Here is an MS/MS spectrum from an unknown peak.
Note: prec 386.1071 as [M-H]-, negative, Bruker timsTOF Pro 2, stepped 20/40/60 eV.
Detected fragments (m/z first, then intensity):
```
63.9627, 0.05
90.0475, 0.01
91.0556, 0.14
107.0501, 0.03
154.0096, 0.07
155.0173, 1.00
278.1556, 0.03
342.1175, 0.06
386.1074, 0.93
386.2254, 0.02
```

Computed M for [M-H]-: 386.1071 + 1.0073 = 387.1144
formula_candidates=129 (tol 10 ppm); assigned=C20H21NO5S; error=+0.9 ppm; rdbe=11
What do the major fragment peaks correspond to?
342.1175 C19H20NO3S-, loss of carbon dioxide (CO2)
155.0173 C7H7O2S-, loss of C13H13NO3
154.0096 C7H6O2S-, loss of C13H14NO3
91.0556 C7H7-, loss of C13H13NO5S
63.9627 O2S-, loss of C20H20NO3
Structural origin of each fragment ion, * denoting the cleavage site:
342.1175 *C1CCCN1C(=O)c1ccc(CS(=O)(=O)c2ccc(C)cc2)cc1
155.0173 *S(=O)(=O)c1ccc(C)cc1
154.0096 *S(=O)(=O)c1ccc(C)cc1
91.0556 *c1ccc(C)cc1
Output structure Cc1ccc(S(=O)(=O)Cc2ccc(C(=O)N3CCCC3C(=O)O)cc2)cc1, formula C20H21NO5S.
